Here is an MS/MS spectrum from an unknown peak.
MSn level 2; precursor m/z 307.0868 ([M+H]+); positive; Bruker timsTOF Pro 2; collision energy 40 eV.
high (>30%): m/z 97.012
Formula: C13H14N4O3S
Groups: carboxylic acid, amide, pyrrolidine, thiophene
Smiles: O=C(O)C1CCCN1C(=O)c1cn(Cc2cccs2)nn1
